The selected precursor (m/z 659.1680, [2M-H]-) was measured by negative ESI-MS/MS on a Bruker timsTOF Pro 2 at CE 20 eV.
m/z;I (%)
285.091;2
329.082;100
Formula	C13H18N2O6S
Precursor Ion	C26H35N4O12S2-
Groups	carboxylic acid; amide; sulfonamide; piperidine; furan
Smiles	CS(=O)(=O)N1CCCCC1C(=O)NCc1ccc(C(=O)O)o1
